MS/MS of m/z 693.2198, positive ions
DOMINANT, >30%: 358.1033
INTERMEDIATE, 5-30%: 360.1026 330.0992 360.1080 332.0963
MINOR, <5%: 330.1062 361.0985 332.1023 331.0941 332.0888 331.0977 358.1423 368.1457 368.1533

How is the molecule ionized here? [2M+Na]+. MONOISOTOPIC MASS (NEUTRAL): 335.1149. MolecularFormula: C15H18ClN5O2. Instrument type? Bruker timsTOF Pro 2. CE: 20 eV. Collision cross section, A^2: 252.9.
